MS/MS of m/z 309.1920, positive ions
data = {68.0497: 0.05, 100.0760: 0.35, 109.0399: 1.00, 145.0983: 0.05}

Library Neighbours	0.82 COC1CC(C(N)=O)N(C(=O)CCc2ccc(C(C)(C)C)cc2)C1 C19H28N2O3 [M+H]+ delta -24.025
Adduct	[M+H]+
Formula	C15H24N4O3
Smiles	COC1CC(C(N)=O)N(C(=O)c2cn(C(C)(C)C)nc2C)C1
Name	(2S,4S)-1-(1-tert-butyl-3-methyl-1H-pyrazole-4-carbonyl)-4-methoxypyrrolidine-2-carboxamide
Instrument	Bruker timsTOF Pro 2
Collision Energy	40 eV
Ccs	175.2
